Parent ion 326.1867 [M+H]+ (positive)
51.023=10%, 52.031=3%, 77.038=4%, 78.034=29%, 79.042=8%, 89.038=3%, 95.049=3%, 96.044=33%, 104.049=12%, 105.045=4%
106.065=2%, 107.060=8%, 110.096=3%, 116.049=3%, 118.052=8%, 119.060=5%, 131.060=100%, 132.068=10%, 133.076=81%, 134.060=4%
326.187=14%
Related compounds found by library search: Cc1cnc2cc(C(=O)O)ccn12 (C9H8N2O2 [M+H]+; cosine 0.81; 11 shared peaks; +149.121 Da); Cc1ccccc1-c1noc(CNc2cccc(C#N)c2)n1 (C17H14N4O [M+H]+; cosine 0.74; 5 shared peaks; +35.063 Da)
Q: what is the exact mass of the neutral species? 325.1790
Formula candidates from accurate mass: C19H23N3O2 (+1.2 ppm), C16H27ClF3N (+3.1 ppm), C14H24ClN7 (+3.9 ppm); 14 CHNOPSFCl formulas within 5 ppm
Give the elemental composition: C19H23N3O2
Label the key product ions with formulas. 133.076 C8H9N2+; 132.068 C8H8N2+; 131.060 C8H7N2+; 118.052 C7H6N2+; 107.060 C6H7N2+; 104.049 C7H6N+; 96.044 C5H6NO+; 78.034 C5H4N+
Notable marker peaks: 77.038 = phenyl
What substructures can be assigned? amide; benzene ring; pyridine
What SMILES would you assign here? CC(C)c1ccc(OCC(=O)NC2CN(c3ccccn3)C2)cc1
MS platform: Orbitrap ID-X, MSn scans merged into one pseudo-MS2
Collision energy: NCE 20/40/45/60 merged
